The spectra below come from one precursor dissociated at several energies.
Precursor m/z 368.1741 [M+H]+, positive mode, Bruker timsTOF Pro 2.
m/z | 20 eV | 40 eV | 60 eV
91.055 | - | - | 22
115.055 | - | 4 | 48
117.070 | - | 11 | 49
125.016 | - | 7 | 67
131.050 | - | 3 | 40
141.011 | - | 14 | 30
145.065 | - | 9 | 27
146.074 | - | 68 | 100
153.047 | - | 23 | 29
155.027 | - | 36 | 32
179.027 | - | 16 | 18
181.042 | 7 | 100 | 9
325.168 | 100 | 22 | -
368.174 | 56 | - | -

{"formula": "C18H26ClN3O3", "smiles": "NC(=O)N1CCCN(Cc2cc(Cl)ccc2OCC2CCCO2)CC1", "name": "4-({5-chloro-2-[(oxolan-2-yl)methoxy]phenyl}methyl)-1,4-diazepane-1-carboxamide"}
